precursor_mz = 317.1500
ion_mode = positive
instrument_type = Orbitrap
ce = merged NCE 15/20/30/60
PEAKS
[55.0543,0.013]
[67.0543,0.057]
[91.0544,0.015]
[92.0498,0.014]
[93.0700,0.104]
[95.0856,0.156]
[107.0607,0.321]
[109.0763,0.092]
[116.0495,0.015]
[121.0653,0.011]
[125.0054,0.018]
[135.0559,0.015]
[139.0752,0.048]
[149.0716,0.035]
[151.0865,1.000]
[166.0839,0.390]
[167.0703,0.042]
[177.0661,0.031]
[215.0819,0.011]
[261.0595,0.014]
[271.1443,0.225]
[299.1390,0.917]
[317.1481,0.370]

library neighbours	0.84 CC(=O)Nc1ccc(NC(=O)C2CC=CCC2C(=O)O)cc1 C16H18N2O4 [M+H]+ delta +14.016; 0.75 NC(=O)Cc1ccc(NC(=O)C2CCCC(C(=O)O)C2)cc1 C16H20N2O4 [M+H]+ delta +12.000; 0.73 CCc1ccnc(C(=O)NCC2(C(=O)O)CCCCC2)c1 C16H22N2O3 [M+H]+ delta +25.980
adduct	[M+H]+
formula	C17H20N2O4
rdbe	9
smiles	CC(=O)Nc1ccc(NC(=O)C2CC(C)=CCC2C(=O)O)cc1
name	6-[(4-acetamidophenyl)carbamoyl]-4-methylcyclohex-3-ene-1-carboxylic acid
